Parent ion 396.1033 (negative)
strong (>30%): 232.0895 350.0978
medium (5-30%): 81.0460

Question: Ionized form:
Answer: [M+HCOO]-
Question: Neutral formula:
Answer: C16H18FN3O3S
Question: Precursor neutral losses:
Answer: CH2O2 (formic acid from the adduct) to 350.0978
Question: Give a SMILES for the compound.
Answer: Cc1c(C(=O)NCc2ccc(F)cc2)cnn1C1CCS(=O)(=O)C1
Question: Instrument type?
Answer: Bruker timsTOF Pro 2
Question: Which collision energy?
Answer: stepped 20/40/60 eV
Question: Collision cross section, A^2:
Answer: 193.7
